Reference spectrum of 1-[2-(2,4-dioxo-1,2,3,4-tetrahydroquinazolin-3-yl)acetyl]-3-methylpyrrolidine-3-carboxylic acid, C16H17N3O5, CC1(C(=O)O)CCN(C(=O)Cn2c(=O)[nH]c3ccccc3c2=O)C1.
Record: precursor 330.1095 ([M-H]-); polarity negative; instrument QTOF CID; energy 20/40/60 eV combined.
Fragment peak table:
large (30-100%): 128.0714 [C6H10NO2-] / 157.0410 [C9H5N2O-] / 201.0305 [C10H5N2O3-] / 330.1090 [C16H16N3O5-]. medium (5-30%): 200.0465 [C10H6N3O2-]. small (0-5%): 161.0358 [C8H5N2O2-] / 174.0429 / 174.0679 [C9H8N3O-] / 175.0512 [C9H7N2O2-] / 286.1202 [C15H16N3O3-].
CCS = 177.6
